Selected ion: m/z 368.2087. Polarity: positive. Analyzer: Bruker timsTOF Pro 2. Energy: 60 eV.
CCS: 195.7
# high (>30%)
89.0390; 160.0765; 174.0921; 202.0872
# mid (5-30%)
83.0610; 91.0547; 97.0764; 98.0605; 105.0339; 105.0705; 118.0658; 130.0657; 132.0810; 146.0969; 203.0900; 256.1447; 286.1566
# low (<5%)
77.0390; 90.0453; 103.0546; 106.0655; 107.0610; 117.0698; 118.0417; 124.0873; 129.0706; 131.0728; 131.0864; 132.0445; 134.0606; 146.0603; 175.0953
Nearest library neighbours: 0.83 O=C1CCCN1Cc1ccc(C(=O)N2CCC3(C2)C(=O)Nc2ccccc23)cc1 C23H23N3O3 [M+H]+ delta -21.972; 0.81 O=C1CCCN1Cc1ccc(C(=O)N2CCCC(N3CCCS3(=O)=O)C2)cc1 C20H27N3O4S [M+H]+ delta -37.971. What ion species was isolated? [M+H]+. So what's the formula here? C20H25N5O2. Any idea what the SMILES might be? Cn1ccnc1C1CNCCN1C(=O)c1ccc(CN2CCCC2=O)cc1.
